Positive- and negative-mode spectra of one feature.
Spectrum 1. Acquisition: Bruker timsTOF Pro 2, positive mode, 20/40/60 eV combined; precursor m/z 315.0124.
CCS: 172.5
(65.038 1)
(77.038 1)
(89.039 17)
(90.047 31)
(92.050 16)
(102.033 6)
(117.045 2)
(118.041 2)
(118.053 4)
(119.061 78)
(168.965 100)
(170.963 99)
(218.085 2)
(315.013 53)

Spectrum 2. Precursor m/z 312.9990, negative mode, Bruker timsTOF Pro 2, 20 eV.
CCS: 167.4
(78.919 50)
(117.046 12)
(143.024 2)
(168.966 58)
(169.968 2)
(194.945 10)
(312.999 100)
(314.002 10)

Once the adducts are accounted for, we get 314.0051 from 315.0124 as [M+H]+; 314.0063 from 312.9990 as [M-H]-.
Neutral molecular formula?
C15H11BrN2O
Top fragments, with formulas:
from the [M+H]+ precursor, 168.965 C7H6Br+; 119.061 C7H7N2+; 92.050 C6H6N+; 90.047 C7H6+; 89.039 C7H5+
Putative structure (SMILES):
N#Cc1ccc(NC(=O)Cc2ccc(Br)cc2)cc1
